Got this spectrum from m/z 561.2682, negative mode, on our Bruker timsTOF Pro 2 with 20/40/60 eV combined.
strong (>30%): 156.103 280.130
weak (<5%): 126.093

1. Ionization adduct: [2M-H]-
2. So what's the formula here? C13H19N3O4
3. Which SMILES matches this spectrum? C1CC(C(C)C(=O)Nc2ccn(CC(=O)O)n2)CCO1
